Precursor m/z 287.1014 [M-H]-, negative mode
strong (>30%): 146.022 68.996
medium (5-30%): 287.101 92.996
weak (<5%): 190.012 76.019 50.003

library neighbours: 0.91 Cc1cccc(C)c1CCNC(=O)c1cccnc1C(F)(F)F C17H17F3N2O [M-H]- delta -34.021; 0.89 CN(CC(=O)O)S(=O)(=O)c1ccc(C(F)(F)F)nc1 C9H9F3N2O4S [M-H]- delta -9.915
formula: C13H15F3N2O2
groups: amide; pyridine; trifluoromethyl
smiles: O=C(NCC1CCCOC1)c1ccc(C(F)(F)F)nc1
instrument: Orbitrap ID-X, MSn scans merged into one pseudo-MS2
collision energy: NCE 20/30/40/60 merged
